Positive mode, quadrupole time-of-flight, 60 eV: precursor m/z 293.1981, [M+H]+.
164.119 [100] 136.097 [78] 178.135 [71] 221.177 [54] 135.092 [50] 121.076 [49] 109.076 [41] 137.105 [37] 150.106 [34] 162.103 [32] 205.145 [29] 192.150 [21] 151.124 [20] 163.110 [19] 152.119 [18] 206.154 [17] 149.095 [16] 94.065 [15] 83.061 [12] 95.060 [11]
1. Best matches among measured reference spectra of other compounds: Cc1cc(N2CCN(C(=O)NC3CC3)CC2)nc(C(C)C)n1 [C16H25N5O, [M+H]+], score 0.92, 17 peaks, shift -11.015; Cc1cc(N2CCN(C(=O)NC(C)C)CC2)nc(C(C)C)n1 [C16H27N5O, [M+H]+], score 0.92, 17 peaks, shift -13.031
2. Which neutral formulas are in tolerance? C12H25FN4O3 (-0.8 ppm), C15H24N4O2 (+3.1 ppm), C15H32OS2 (+4.7 ppm), C14H28O6 (+7.6 ppm), C10H22F2N8 (-9.3 ppm); 11 CHNOPSFCl formulas within 10 ppm
3. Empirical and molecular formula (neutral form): C15H24N4O2
4. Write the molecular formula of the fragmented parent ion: C15H25N4O2+
5. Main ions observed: 221.177 C12H21N4+; 178.135 C10H16N3+; 164.119 C9H14N3+
6. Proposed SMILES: Cc1cc(N2CCN(C(C)C(=O)O)CC2)nc(C(C)C)n1
